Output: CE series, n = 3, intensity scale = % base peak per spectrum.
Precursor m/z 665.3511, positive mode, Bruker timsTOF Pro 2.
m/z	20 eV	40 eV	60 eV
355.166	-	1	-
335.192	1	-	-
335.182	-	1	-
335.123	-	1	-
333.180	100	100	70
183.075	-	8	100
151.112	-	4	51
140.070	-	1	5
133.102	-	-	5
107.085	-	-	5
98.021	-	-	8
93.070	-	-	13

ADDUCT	[2M+H]+
FRAGMENTS	183.075 C6H10F3N2O+; 151.112 C10H15O+; 93.070 C7H9+
FORMULA	C16H23F3N2O2
SMILES	O=C(NC(C1CC1)C(F)(F)F)NC12CC3CC(CC(O)(C3)C1)C2
